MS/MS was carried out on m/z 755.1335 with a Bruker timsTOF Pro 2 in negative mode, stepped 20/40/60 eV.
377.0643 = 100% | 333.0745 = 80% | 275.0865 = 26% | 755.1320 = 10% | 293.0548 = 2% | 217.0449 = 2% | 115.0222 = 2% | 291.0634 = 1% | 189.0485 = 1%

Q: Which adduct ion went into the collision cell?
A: [2M-H]-
Q: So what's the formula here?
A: C17H18N2O4S2
Q: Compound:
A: 2-(3-{[(4-hydroxythian-4-yl)formamido]methyl}phenyl)-1,3-thiazole-4-carboxylic acid
Q: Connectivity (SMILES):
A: c1sc(-c2cccc(CNC(=O)C3(O)CCSCC3)c2)nc1C(=O)O
